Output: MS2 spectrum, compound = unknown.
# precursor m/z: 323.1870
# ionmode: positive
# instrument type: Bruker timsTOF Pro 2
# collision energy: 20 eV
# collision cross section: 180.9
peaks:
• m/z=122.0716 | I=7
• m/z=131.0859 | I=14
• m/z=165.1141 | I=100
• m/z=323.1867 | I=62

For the [M+H]+ case the neutral comes to 323.1870 - 1.0073 = 322.1797 Da.
Mass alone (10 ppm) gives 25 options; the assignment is C19H22N4O, error +1.1 ppm, RDBE 11.
Key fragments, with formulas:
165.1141 C8H13N4+, loss of C11H10O
131.0859 C10H11+, loss of C9H12N4O
122.0716 C6H8N3+, loss of C13H15NO
Structural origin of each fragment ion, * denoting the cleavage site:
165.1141 *N1CCN(c2ncccn2)CC1
131.0859 *Cc1ccc2c(c1)CCC2
The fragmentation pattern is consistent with O=C(Cc1ccc2c(c1)CCC2)N1CCN(c2ncccn2)CC1, formula C19H22N4O.
